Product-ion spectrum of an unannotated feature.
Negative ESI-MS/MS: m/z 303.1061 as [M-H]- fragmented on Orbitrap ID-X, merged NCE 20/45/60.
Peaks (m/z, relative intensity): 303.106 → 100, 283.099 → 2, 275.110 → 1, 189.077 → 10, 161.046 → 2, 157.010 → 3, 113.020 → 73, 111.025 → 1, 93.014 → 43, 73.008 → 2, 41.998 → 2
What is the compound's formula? C15H14F2N4O. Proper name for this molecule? 3,5-DIFLUORO-N-[2-(PYRROLIDIN-1-YL)PYRIMIDIN-5-YL]BENZAMIDE. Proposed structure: O=C(Nc1cnc(N2CCCC2)nc1)c1cc(F)cc(F)c1.
